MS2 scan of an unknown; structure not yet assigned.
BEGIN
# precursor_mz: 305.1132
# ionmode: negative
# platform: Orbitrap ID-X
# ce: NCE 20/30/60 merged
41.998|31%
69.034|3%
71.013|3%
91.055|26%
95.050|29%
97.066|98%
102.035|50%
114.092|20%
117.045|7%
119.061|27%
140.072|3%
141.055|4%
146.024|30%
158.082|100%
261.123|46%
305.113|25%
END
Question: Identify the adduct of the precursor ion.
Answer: [M-H]-
Question: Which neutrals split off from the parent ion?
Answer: CO2 (carbon dioxide) to 261.123
Question: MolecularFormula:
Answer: C15H18N2O5
Question: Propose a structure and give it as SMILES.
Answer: O=C(O)CCCCCC(=O)NN=Cc1ccccc1C(=O)O
Question: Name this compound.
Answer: IDE1
